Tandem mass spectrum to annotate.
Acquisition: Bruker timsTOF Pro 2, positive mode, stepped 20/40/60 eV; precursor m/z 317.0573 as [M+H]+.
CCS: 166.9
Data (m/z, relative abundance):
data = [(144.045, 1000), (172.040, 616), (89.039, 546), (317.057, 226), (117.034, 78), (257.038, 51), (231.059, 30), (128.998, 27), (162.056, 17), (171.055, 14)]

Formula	C13H11F3N2O2S
Groups	amide, thioether, benzene ring, pyridine, trifluoromethyl
Smiles	O=C(NCCSC(F)(F)F)c1cc2ccccc2c(=O)[nH]1
Name	1-oxo-N-{2-[(trifluoromethyl)sulfanyl]ethyl}-1,2-dihydroisoquinoline-3-carboxamide
